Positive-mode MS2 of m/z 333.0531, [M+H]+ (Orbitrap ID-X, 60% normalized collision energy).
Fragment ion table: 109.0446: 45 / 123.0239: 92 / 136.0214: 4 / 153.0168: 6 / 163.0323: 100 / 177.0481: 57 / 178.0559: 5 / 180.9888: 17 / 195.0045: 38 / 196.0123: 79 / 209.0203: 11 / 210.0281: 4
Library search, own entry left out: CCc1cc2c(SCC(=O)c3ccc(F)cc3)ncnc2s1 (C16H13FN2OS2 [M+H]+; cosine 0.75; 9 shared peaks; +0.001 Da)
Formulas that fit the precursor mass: C9H10F5N4O2P (-1.0 ppm), C14H14ClFO6 (-1.4 ppm), C16H13FN2OS2 (+1.5 ppm), C10H10ClF5N4O (-1.5 ppm), C10H15F2O8P (-4.3 ppm); 52 CHNOPSFCl formulas within 5 ppm
What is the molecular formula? C16H13FN2OS2
What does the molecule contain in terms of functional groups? ketone, thioether, benzene ring, thiophene, pyrimidine, aryl fluoride
Annotated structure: Cc1sc2ncnc(SCC(=O)c3ccccc3F)c2c1C
